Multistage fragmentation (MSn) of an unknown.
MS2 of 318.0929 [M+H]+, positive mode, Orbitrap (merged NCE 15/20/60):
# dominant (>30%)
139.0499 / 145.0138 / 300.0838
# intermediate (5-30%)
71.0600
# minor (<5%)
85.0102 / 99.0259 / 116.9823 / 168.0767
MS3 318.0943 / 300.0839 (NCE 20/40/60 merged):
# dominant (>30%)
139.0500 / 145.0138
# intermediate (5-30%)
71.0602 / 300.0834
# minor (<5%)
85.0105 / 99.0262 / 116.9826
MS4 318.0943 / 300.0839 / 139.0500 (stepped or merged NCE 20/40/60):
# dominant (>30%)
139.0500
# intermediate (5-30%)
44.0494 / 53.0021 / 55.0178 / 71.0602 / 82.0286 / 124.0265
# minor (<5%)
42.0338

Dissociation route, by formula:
C12H20N3O3S2+, minus H2O gives C12H18N3O2S2+, minus C6H11NS2 gives C6H7N2O2+
Which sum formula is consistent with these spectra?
C12H19N3O3S2
Compound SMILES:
COc1nn(C)cc1C(=O)NCC1(O)CSCCSC1
